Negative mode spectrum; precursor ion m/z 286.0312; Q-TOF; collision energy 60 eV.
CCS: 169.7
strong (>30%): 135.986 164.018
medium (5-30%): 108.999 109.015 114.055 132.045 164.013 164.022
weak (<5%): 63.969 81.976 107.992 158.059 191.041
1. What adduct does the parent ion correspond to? [M-H]-
2. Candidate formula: C12H14ClNO3S
3. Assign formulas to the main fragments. 191.041 C10H9NOS-; 164.018 C8H6NOS-; 135.986 C6H2NOS-; 132.045 C8H6NO-; 114.055 C5H8NO2-
4. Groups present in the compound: carboxylic acid; amide; pyrrolidine; thiophene; aryl chloride
5. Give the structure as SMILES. CC(C(=O)N1CCC(C(=O)O)C1)c1ccc(Cl)s1
6. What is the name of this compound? 1-[2-(5-chlorothiophen-2-yl)propanoyl]pyrrolidine-3-carboxylic acid
